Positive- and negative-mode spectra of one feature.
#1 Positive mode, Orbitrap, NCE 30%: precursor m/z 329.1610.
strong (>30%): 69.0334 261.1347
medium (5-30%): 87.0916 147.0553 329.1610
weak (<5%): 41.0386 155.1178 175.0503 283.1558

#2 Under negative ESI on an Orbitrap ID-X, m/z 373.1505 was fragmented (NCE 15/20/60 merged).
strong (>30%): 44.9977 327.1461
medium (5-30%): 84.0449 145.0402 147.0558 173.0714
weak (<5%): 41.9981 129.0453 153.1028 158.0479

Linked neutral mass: 328.1537 from 329.1610 as [M+H]+, 328.1523 from 373.1505 as [M+HCOO]-
FORMULA: C17H20N4O3
FRAGMENTS: from the [M+H]+ precursor, 261.1347 C13H17N4O2+; 155.1178 C8H15N2O+; 147.0553 C8H7N2O+; 87.0916 C4H11N2+; 69.0334 C4H5O+
SMILES: O=C1CC(C(=O)N2CCN(C(=O)C3CC3)CC2)c2cccnc2N1
